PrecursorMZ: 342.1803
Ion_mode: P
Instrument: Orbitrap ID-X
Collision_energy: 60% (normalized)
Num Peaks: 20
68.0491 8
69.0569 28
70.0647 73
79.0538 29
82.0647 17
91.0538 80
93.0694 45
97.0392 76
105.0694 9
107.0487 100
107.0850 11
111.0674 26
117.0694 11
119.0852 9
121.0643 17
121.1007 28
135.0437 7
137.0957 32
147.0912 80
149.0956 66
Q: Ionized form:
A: [M+H]+
Q: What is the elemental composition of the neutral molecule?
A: C19H23N3O3
Q: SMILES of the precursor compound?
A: CC(C)c1ccc(OCC(=O)N2CCC(Oc3ncccn3)C2)cc1
